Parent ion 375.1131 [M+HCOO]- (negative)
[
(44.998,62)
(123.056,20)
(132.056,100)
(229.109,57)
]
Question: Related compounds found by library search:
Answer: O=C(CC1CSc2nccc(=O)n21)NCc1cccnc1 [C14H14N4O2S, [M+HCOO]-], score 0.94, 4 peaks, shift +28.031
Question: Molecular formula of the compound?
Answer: C16H18N4O2S
Question: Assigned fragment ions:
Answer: 229.109 C12H13N4O-, 123.056 C6H7N2O-
Question: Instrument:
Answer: Orbitrap ID-X
Question: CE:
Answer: 60% (normalized)
